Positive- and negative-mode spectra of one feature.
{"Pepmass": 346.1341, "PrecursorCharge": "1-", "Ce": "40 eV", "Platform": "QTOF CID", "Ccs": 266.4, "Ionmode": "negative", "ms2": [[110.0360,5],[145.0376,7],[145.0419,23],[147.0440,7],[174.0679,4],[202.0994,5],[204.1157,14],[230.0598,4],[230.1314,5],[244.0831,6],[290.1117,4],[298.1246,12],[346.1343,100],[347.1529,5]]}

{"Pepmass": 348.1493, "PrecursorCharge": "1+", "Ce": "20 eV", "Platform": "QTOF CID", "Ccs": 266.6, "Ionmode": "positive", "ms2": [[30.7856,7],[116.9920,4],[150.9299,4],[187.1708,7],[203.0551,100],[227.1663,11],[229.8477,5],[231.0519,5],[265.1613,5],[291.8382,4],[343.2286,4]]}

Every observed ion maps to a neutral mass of 347.1414 from 346.1341 as [M-H]-; 347.1420 from 348.1493 as [M+H]+.
From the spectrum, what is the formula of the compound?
C16H21N5O2S
Interpreted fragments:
from the [M+H]+ precursor, 203.0551 C9H7N4O2+
Any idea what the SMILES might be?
CSC1CCCCN(C(=O)c2cnn(-c3ccc(=O)[nH]n3)c2C)C1
Identified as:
6-{5-methyl-4-[3-(methylsulfanyl)azepane-1-carbonyl]-1H-pyrazol-1-yl}-2,3-dihydropyridazin-3-one
